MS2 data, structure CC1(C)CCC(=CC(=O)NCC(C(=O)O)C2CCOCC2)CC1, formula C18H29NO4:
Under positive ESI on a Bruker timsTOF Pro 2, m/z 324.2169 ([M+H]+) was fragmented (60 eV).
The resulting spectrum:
65.0386(3) "C5H5+"
67.0543(18) "C5H7+"
69.0701(5) "C5H9+"
77.0382(8) "C6H5+"
79.0544(35) "C6H7+"
81.0334(20) "C5H5O+"
81.0699(100) "C6H9+"
91.0546(24) "C7H7+"
93.0703(5) "C7H9+"
95.0488(3) "C6H7O+"
95.0862(15) "C7H11+"
105.0700(13) "C8H9+"
107.0859(42) "C8H11+"
109.1013(10) "C8H13+"
123.1167(9) "C9H15+"
151.1122(16) "C10H15O+"
Collision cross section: 186.7
